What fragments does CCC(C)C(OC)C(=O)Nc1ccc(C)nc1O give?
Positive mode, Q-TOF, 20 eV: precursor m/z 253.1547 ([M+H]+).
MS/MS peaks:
mass,intensity
69.0709,5
101.0967,42
124.0637,3
125.0714,100
135.0557,7
151.0508,2
193.1340,67
253.1548,3
